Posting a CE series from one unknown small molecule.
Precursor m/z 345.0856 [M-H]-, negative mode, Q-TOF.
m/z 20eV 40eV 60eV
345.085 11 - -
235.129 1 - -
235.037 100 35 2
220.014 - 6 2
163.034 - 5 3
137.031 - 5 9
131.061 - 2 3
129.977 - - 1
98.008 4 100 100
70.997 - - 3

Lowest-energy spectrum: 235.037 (C11H11N2S2-) on top. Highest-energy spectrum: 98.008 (C4H4NS-) on top.
Fragment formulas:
235.037 C11H11N2S2-, 98.008 C4H4NS-
Formula:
C16H18N4OS2
Structure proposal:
Cc1csc(Sc2ccc(NC(=O)NCC(C)C#N)c(C)c2)n1
